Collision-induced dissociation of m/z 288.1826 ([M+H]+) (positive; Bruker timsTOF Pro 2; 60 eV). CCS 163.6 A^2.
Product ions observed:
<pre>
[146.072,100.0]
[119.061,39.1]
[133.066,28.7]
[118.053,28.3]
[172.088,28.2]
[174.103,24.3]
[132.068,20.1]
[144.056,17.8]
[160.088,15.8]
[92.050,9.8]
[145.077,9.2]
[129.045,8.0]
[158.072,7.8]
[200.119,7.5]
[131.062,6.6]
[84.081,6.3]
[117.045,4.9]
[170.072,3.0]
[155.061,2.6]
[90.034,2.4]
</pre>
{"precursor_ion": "C15H22N5O+", "formula": "C15H21N5O", "groups": "amide, tertiary amine, benzene ring, imidazole", "smiles": "CC(C(N)=O)N1CCCN(c2nc3ccccc3[nH]2)CC1"}
